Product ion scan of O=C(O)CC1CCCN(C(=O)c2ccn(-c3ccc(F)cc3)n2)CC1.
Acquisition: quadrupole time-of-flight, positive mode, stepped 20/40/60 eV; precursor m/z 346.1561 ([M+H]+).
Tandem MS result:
107.0298(3) 134.0410(16) 141.0456(3) 160.0440(6) [C9H5FN2+] 161.0515(4) [C9H6FN2+] 189.0472(100) [C10H6FN2O+] 328.1461(9) [C18H19FN3O2+] 346.1565(42) [C18H21FN3O3+]
